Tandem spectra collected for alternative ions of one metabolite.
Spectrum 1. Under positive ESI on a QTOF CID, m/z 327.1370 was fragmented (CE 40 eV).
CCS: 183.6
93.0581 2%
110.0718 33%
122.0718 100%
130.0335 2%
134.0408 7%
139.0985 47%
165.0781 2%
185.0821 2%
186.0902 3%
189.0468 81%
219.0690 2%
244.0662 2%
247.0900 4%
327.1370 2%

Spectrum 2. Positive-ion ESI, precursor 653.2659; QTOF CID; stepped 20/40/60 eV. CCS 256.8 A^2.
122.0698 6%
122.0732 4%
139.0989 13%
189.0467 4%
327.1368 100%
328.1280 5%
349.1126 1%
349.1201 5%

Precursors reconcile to 326.1297 from 327.1370 as [M+H]+, 326.1293 from 653.2659 as [2M+H]+.
Elemental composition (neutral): C16H15FN6O
Fragmentation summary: from the [2M+H]+ precursor, 327.1368 C16H16FN6O+; 122.0698 C6H8N3+
Tentative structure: O=C(NCc1nnc2n1CCC2)c1cc(-c2ccc(F)cc2)[nH]n1
